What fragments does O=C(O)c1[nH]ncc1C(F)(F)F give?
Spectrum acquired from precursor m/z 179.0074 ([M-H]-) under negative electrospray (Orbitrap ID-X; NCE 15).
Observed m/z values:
88.000 <14>, 108.006 <8>, 135.017 <100> <C4H2F3N2->, 179.007 <3> <C5H2F3N2O2->
